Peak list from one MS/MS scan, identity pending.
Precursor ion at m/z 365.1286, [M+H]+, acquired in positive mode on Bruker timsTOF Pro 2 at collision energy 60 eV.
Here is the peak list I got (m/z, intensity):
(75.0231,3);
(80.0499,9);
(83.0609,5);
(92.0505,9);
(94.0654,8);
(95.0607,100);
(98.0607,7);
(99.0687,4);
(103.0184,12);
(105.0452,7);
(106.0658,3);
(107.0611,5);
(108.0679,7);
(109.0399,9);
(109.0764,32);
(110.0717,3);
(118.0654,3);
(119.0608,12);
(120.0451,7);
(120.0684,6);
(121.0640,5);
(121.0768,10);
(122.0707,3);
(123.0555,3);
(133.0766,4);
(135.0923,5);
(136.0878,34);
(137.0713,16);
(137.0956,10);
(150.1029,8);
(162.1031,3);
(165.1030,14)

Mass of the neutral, [M+H]+ basis: 365.1286 - 1.0073 = 364.1213 Da
Accurate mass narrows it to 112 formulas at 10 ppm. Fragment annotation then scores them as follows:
C24H16N2O2 +0.4 ppm, 100%
C16H17F5N2O2 +0.8 ppm, 100%
C16H20N4O4S +2.2 ppm, 100%
While C16H20N4O4S and C24H16N2O2 explain an equal share of the peaks, the assignment goes to C16H20N4O4S (+2.2 ppm, RDBE 9).
Taking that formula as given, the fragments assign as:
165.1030 C9H13N2O+, loss of C7H8N2O3S
137.0713 C7H9N2O+, loss of C9H12N2O3S
136.0878 C7H10N3+, loss of C9H11NO4S
109.0764 C6H9N2+, loss of C10H12N2O4S
95.0607 C5H7N2+, loss of C11H14N2O4S
We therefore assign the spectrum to Cn1cc(C2OCCCC2NS(=O)(=O)c2cccc(C(N)=O)c2)cn1, a compound of formula C16H20N4O4S.
